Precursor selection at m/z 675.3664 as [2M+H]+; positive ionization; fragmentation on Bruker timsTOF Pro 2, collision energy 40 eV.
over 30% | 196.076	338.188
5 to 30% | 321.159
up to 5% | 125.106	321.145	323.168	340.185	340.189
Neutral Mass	337.1790
Formula	C20H23N3O2
Fragments	338.188 C20H24N3O2+, 321.159 C20H21N2O2+, 196.076 C13H10NO+
Smiles	Cc1c(C(=O)NC2CCCC(C(N)=O)C2)cccc1-c1ccccn1
